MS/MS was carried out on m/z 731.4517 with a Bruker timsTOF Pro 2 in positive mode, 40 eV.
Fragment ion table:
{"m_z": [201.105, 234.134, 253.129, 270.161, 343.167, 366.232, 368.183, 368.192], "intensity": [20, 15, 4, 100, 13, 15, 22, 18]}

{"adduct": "[2M+H]+", "formula": "C21H27N5O", "precursor_ion": "C42H55N10O2+", "rdbe": "11", "smiles": "Cc1n[nH]c(C)c1C1CCCN1C(=O)NCCc1c[nH]c2cccc(C)c12", "name": "2-(3,5-dimethyl-1H-pyrazol-4-yl)-N-[2-(4-methyl-1H-indol-3-yl)ethyl]pyrrolidine-1-carboxamide"}
